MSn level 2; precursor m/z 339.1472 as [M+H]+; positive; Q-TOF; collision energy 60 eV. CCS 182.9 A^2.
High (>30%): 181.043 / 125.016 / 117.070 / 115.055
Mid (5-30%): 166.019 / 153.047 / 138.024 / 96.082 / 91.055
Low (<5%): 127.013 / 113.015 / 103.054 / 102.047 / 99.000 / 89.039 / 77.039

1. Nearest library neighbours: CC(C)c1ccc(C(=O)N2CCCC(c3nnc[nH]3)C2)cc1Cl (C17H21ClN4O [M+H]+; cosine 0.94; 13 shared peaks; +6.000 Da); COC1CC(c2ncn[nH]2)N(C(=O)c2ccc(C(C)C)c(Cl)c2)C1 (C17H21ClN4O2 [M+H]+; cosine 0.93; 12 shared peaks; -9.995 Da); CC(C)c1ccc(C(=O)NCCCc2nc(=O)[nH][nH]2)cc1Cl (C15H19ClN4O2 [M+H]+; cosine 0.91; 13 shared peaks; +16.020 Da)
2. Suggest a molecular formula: C17H23ClN2O3
3. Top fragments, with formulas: 181.043 C10H10ClO+, 125.016 C7H6Cl+, 115.055 C9H7+
4. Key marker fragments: 125.016 = chlorobenzyl; 91.055 = benzyl/tropylium
5. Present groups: amide, alcohol, benzene ring, piperidine, aryl chloride
6. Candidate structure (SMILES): CC(C)c1ccc(C(=O)N2CCCC(O)(CC(N)=O)C2)cc1Cl
7. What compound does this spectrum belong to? 2-{1-[3-chloro-4-(propan-2-yl)benzoyl]-3-hydroxypiperidin-3-yl}acetamide
